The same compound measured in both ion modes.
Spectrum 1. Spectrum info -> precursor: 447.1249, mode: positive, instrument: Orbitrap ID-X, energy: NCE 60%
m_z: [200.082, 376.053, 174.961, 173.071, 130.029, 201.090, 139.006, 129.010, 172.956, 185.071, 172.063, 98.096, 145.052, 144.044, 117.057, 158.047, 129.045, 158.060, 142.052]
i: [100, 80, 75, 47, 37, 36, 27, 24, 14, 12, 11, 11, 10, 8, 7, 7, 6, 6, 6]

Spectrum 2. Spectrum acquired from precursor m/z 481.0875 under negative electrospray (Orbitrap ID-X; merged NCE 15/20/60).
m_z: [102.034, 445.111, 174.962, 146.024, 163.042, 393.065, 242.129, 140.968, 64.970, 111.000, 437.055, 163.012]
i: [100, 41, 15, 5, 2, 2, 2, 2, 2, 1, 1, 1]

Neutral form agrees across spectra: 446.1176 from 447.1249 as [M+H]+; 446.1181 from 481.0875 as [M+Cl]-.
FORMULA	C21H23ClN4O3S
FRAGMENTS	from the [M+Cl]- precursor, 445.111 C21H22ClN4O3S-
SMILES	O=c1c2ccccc2c(CNS(=O)(=O)c2cccc(Cl)c2)nn1CCN1CCCC1
